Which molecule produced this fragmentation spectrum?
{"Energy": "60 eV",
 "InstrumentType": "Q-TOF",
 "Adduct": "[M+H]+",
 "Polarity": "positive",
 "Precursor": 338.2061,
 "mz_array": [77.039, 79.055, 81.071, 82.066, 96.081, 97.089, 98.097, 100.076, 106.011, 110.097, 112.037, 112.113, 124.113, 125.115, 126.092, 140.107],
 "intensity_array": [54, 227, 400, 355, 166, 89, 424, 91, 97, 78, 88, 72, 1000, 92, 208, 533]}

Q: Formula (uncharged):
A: C15H26F3N3O2
Q: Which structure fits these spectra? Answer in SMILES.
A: N1(CC2CCCCN2C(C)C(=O)NCC(F)(F)F)CCOCC1
